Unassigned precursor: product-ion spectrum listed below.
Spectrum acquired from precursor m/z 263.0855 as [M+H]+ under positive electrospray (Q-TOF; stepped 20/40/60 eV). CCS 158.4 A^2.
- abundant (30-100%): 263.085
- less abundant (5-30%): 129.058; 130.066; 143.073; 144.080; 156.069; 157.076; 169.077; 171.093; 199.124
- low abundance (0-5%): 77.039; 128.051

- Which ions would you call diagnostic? 77.039 = phenyl
- Which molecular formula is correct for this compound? C13H14N2O2S
- Output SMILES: O=S1(=O)CCN(c2ccnc3ccccc23)CC1
